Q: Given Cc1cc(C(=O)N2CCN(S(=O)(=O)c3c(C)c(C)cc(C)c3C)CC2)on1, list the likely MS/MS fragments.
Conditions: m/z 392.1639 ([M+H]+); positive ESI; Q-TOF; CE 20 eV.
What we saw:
dominant (> 30 %): 133.102 [C10H13+]. intermediate (5–30 %): 194.093 [C9H12N3O2+] 328.203 392.165 [C19H26N3O4S+]. minor (≤ 5 %): 161.108 197.064 [C10H13O2S+] 214.124.
Ion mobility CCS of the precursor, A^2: 192.6
